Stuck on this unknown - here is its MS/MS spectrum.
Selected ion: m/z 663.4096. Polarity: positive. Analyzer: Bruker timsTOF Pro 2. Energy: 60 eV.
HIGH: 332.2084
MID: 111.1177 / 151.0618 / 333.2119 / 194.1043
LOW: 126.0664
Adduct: [2M+H]+
Formula: C17H25N5O2
Smiles: CC1CC(C)CC(C(=O)N(C)Cc2nnc3c(=O)n(C)ccn23)C1
Name: N,3,5-trimethyl-N-({7-methyl-8-oxo-7H,8H-[1,2,4]triazolo[4,3-a]pyrazin-3-yl}methyl)cyclohexane-1-carboxamide
